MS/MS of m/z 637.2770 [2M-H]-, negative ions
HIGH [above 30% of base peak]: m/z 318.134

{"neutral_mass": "319.1420", "formula": "C17H21NO5", "rdbe": "8", "instrument": "Bruker timsTOF Pro 2", "collision_energy": "20 eV", "ccs": "241.3"}
